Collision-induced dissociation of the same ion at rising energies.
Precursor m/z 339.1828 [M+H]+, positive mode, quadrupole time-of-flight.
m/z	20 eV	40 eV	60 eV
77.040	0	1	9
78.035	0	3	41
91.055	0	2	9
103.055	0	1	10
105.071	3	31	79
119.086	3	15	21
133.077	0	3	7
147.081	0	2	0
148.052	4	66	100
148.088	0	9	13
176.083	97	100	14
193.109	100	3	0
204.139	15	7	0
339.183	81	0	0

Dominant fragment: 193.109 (C9H13N4O+) at low energy, 148.052 (C7H6N3O+) at high energy.
1. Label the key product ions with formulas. 204.139 C13H18NO+, 193.109 C9H13N4O+, 176.083 C9H10N3O+, 148.088 C8H10N3+, 148.052 C7H6N3O+, 119.086 C9H11+, 105.071 C8H9+, 78.035 C5H4N+
2. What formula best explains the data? C19H22N4O2
3. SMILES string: c1ccn2c(=O)n(CCCNC(=O)CCc3ccc(C)cc3)nc2c1
